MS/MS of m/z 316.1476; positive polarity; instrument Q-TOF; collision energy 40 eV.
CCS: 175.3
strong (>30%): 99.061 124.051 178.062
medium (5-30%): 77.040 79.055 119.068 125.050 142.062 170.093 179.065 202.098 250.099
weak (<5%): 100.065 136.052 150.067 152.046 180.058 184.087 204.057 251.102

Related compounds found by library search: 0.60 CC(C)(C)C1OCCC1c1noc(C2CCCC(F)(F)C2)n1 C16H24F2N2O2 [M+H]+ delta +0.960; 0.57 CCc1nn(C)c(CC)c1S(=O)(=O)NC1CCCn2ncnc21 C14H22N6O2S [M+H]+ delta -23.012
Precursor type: [M+H]+
Give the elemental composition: C14H19F2N3O3
Fragment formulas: 202.098 C11H12N3O+, 119.068 C6H9F2+, 99.061 C6H8F+
What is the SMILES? CCOC(=O)c1cn(C)nc1NC(=O)C1CCC(F)(F)CC1
